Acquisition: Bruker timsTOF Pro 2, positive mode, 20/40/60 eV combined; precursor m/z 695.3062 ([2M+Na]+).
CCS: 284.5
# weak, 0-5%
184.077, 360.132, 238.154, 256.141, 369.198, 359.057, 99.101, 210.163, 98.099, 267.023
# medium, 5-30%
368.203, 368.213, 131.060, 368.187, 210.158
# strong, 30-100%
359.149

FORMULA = C19H20N4O2
SMILES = COc1ccc(C)c2c1N(C(=O)c1ccc3nnc(C)n3c1)CCC2
